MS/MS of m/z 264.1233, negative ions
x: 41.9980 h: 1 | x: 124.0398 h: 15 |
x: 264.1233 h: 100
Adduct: [M-H]-
neutral_monoisotopic_mass: 265.1314
Candidate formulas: C9H20ClN5O2 (+0.1 ppm), C8H20N5O3P (+0.8 ppm), C14H19NO4 (-3.1 ppm); 6 CHNOPSFCl formulas within 5 ppm
What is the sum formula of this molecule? C14H19NO4
Annotate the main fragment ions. 124.0398 C6H6NO2-
Predicted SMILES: Cc1occc1C(=O)NC1CCCCCC1C(=O)O
Which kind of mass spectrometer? Orbitrap ID-X
Which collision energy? NCE 20%
